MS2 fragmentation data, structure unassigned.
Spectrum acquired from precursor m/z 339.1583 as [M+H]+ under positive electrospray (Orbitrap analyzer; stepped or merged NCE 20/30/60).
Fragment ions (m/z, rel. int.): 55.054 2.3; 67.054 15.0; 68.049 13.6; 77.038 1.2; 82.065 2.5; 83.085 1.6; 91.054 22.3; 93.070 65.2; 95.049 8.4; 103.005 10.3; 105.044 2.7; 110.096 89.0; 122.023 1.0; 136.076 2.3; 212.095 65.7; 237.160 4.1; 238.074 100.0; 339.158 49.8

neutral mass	338.1510
precursor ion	C16H24ClN4O2+
fragments	238.074 C11H13ClN3O+, 212.095 C10H15ClN3+, 110.096 C7H12N+
formula	C16H23ClN4O2
rdbe	7
groups	urea, piperidine, pyrrolidine, pyrazole, aryl chloride
smiles	O=C(NC1CCOCC1)N1C2CCC1CC(n1cc(Cl)cn1)C2
